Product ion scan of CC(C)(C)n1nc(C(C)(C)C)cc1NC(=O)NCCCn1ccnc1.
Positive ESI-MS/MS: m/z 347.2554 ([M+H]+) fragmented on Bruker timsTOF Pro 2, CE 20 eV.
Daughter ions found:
(152.0819,40);(196.1821,30);(223.1560,849);(279.2182,183);(291.1935,1000);(347.2564,536)
